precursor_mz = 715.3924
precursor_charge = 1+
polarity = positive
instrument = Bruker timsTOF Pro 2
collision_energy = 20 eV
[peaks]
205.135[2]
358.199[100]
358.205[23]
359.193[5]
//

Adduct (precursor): [2M+H]+
Anyone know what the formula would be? C17H23N7O2
Anyone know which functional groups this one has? amide; urea; benzene ring; piperazine
Translate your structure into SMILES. Cc1ccc(C(=O)N2CCN(C(=O)NC(C)c3nnnn3C)CC2)cc1
What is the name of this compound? N-[1-(1-methyl-1H-1,2,3,4-tetrazol-5-yl)ethyl]-4-(4-methylbenzoyl)piperazine-1-carboxamide
